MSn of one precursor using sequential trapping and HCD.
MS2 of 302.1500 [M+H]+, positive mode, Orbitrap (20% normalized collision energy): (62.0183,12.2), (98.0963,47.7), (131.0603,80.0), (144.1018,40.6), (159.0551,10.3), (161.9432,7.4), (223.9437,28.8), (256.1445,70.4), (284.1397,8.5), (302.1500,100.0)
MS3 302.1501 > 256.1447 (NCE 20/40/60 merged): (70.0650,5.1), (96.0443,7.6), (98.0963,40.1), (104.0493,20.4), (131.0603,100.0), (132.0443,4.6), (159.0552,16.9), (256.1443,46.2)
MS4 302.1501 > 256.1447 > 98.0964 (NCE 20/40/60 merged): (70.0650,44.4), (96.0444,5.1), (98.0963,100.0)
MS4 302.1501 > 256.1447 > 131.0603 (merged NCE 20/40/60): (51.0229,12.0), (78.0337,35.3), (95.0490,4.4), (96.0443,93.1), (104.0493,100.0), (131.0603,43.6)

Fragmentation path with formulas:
C16H20N3O3+ -(CH2O2)-> C15H18N3O+ -(C9H6N2O)-> C6H12N+
C16H20N3O3+ -(CH2O2)-> C15H18N3O+ -(C7H11NO)-> C8H7N2+
{"formula": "C16H19N3O3", "smiles": "CC1(C(=O)O)CCCN(C(=O)Cc2cnn3ccccc23)C1"}
